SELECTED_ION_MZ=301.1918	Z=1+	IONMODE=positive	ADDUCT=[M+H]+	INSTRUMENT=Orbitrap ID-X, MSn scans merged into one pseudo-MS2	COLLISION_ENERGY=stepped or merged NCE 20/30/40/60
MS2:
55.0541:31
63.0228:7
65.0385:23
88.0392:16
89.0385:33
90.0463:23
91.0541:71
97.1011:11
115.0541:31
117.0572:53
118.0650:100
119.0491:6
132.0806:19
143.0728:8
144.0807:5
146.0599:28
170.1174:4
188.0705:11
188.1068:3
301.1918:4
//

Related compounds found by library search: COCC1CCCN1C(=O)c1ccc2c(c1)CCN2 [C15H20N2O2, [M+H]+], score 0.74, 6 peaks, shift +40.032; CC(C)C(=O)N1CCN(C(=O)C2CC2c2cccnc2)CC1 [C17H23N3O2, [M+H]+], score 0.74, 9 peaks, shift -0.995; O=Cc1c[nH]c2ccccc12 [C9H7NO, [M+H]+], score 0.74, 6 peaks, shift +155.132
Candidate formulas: C9H26FN6O2P (+2.1 ppm), C18H24N2O2 (+2.5 ppm), C17H29ClO2 (-3.6 ppm), C8H22F2N8O2 (+3.8 ppm); 11 CHNOPSFCl formulas within 5 ppm
Neutral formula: C18H24N2O2
Which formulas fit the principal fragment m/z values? 118.0650 C8H8N+, 117.0572 C8H7N+, 115.0541 C9H7+, 65.0385 C5H5+, 55.0541 C4H7+
Q: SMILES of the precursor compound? c1cccc2[nH]cc(CC(NCC3CCCCC3)C(=O)O)c12
Putative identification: N-(cyclohexylmethyl)tryptophan
